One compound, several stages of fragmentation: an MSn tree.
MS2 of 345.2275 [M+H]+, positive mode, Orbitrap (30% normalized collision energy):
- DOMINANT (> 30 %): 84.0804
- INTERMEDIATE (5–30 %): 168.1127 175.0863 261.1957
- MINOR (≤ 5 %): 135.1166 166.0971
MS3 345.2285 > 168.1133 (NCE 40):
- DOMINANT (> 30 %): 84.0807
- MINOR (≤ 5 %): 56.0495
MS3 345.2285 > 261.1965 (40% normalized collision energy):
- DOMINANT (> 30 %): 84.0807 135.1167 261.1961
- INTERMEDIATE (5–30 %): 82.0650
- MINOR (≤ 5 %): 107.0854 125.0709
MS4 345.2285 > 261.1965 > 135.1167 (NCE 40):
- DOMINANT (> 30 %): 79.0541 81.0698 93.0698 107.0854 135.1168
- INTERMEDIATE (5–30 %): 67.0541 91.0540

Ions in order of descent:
C19H29N4O2+ -(C11H15NO)-> C8H14N3O+
C19H29N4O2+ -(C3H4N2O)-> C16H25N2O+ -(C6H10N2O)-> C10H15+
formula	C19H28N4O2
smiles	Cc1noc(C2CCCCN2C(=O)NC2CC3CC2C2CCCC32)n1
